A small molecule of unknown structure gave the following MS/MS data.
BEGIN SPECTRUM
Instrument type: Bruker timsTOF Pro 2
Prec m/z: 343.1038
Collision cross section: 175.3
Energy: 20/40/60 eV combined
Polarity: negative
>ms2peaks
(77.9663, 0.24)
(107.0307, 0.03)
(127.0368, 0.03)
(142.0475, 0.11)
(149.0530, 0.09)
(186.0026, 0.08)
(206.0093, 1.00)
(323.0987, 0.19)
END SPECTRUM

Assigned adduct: [M-H]-. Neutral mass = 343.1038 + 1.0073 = 344.1111 Da.
Taking C14H18F2N4O2S from the 79 candidates at 10 ppm (-2.3 ppm error, RDBE 7).
What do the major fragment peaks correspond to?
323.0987 C14H16FN4O2S-, loss of hydrogen fluoride (FH)
206.0093 C7H6F2NO2S-, loss of C7H11N3
186.0026 C7H5FNO2S-, loss of C7H12FN3
77.9663 NO2S-, loss of C14H17F2N3
Q: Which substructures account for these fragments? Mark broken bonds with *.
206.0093 *NS(=O)(=O)c1cc(F)c(C)cc1F
77.9663 *NS(*)(=O)=O
Name: 2,5-difluoro-4-methyl-N-[2-methyl-1-(5-methyl-4H-1,2,4-triazol-3-yl)propyl]benzene-1-sulfonamide; Formula: C14H18F2N4O2S; SMILES: Cc1nnc(C(NS(=O)(=O)c2cc(F)c(C)cc2F)C(C)C)[nH]1
